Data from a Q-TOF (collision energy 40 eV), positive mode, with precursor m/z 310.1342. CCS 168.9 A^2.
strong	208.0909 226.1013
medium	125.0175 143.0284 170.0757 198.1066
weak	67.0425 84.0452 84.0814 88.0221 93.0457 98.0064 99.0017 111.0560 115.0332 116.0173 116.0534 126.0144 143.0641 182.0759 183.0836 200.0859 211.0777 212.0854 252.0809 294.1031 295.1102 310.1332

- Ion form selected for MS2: [M+H]+
- Composition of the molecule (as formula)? C13H19N5O2S
- Write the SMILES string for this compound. Cc1noc(C2CC(O)CN2c2nc(C(C)(C)C)ns2)n1
- Which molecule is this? (3R,5R)-1-(3-tert-butyl-1,2,4-thiadiazol-5-yl)-5-(3-methyl-1,2,4-oxadiazol-5-yl)pyrrolidin-3-ol
